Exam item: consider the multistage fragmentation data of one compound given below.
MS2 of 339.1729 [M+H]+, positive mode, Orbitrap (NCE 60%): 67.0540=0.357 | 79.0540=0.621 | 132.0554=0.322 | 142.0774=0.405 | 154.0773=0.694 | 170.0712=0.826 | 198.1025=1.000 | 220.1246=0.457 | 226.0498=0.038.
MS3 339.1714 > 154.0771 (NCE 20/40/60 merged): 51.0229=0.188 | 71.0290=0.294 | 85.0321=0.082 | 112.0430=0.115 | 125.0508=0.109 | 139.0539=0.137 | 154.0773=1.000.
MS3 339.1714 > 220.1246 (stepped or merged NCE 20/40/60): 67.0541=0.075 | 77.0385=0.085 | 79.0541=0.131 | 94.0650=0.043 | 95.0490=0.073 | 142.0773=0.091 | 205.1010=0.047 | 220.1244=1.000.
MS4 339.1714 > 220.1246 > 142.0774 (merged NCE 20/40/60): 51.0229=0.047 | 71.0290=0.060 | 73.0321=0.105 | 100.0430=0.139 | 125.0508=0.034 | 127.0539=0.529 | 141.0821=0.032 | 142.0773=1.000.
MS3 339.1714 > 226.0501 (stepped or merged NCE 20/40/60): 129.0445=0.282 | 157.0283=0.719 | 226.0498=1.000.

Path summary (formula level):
C18H20FN6+ -(C11H11N3)-> C7H9FN3+
C18H20FN6+ -(C6H5N3)-> C12H15FN3+ -(C6H6)-> C6H9FN3+
formula	C18H19FN6
name	6-[1-(6-ethyl-5-fluoropyrimidin-4-yl)-octahydropyrrolo[3,4-b]pyrrol-5-yl]pyridine-3-carbonitrile
smiles	CCc1ncnc(N2CCC3CN(c4ccc(C#N)cn4)CC32)c1F
